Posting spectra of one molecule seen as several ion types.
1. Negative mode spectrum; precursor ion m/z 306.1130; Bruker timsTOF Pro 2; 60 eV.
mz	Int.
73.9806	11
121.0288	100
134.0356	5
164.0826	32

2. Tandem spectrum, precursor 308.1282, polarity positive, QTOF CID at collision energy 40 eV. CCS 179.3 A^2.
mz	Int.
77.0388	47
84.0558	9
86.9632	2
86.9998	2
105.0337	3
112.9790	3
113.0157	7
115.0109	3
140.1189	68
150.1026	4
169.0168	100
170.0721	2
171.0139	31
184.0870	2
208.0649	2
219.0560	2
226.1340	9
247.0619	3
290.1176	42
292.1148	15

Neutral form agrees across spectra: 307.1203 from 306.1130 as [M-H]-, 307.1209 from 308.1282 as [M+H]+.
- What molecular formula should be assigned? C14H18ClN5O
- Which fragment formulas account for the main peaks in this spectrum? from the [M+H]+ precursor, 290.1176 C14H17ClN5+, 169.0168 C7H6ClN2O+, 150.1026 C8H12N3+, 140.1189 C7H14N3+, 84.0558 C3H6N3+
- Deduced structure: CCCCc1cc(NC(=O)c2[nH]nc(C3CC3)c2Cl)[nH]n1
